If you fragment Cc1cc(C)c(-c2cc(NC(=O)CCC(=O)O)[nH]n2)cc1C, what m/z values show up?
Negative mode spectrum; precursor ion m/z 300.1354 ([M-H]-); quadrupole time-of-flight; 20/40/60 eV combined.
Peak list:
99.010 173
200.119 999
226.099 65
238.136 34
254.130 39
256.146 150
282.125 577
300.136 219
